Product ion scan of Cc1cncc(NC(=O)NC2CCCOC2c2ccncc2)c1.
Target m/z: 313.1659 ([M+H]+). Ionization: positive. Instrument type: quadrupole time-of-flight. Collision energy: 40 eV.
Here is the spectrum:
- Major, over 30%: 134.061	162.092
- Moderate, 5 to 30%: 135.056
- Minor, up to 5%: 106.064
Collision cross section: 175.1
